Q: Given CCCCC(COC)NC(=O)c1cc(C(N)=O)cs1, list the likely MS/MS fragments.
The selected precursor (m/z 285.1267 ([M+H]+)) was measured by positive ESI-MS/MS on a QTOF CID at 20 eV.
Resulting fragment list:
253.101|100 153.996|54
285.126|9 171.023|7
83.085|3 155.992|3
CCS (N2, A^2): 169.4
